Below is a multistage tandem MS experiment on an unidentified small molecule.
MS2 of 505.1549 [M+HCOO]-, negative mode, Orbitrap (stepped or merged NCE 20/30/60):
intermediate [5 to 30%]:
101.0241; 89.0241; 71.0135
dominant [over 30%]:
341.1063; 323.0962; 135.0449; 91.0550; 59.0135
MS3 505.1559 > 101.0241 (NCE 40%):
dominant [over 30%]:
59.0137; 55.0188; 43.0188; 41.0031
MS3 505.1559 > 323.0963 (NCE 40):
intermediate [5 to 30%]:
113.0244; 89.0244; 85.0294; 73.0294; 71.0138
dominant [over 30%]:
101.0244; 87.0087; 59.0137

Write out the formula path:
C21H29O14- -(C17H24O11)-> C4H5O3-
C21H29O14- -(C9H10O4)-> C12H19O10-
Q: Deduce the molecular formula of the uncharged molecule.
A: C20H28O12
Q: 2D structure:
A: c1ccccc1CC(=O)OCC1OC(OC2OC(CO)C(O)C(O)C2O)C(O)C(O)C1O
